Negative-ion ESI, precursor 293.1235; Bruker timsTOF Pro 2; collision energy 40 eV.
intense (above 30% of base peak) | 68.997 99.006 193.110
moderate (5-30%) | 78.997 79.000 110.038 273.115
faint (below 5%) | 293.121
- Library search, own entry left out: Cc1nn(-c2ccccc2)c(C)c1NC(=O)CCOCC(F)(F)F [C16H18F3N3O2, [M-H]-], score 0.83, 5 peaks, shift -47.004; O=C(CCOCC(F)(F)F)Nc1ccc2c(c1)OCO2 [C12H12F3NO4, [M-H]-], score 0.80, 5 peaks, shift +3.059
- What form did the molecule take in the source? [M-H]-
- Possible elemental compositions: C12H21F2N2O2P (-0.3 ppm), C13H21ClF2N2O (-0.9 ppm), C11H17F3N4O2 (+1.4 ppm); 25 CHNOPSFCl formulas within 10 ppm
- Composition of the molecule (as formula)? C11H17F3N4O2
- Assign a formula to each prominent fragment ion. 193.110 C9H13N4O-, 99.006 C2H2F3O-, 68.997 CF3-
- What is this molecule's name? 5-{1-[2-(2,2,2-trifluoroethoxy)ethyl]piperidin-3-yl}-2,3-dihydro-1H-1,2,4-triazol-3-one
- Structure, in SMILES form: O=c1nc(C2CCCN(CCOCC(F)(F)F)C2)[nH][nH]1
